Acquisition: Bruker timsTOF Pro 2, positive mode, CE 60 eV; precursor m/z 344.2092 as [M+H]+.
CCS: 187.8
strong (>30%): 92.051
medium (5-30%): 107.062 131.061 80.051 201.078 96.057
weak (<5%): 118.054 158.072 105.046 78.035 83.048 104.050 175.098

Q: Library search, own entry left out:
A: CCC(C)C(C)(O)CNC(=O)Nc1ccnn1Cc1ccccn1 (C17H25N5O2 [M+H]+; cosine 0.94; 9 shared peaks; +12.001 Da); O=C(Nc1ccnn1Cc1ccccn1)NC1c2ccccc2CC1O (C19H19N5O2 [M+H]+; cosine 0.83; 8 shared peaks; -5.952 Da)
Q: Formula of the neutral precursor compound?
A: C18H25N5O2
Q: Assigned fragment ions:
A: 107.062 C6H7N2+; 92.051 C6H6N+; 80.051 C5H6N+
Q: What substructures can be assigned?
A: urea, pyridine, pyrazole
Q: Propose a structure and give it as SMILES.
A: CC1(C)CC(NC(=O)Nc2ccnn2Cc2ccccn2)C(C)(C)O1
